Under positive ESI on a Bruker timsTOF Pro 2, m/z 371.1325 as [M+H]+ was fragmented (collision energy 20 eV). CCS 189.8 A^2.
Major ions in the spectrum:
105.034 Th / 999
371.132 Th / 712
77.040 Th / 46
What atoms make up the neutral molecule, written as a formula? C19H16F2N4O2. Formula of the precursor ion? C19H17F2N4O2+. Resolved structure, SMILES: O=C(c1ccccc1)N1CCC(c2nc(-c3ccc(C(F)F)nc3)no2)C1.
